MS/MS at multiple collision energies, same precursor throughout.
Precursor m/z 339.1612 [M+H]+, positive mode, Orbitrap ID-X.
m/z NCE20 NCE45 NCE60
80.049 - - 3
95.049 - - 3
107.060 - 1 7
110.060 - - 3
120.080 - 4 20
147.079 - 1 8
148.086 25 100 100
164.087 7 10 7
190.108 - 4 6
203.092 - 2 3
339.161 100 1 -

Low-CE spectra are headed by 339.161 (C19H20FN4O+); high-CE spectra are headed by 148.086 (C8H10N3+).
{"fragments": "148.086 C8H10N3+", "formula": "C19H19FN4O", "smiles": "Cc1cc(C(=O)N2CCc3cc(F)cc(C)c3C2)c2c(C)[nH]nc2n1"}
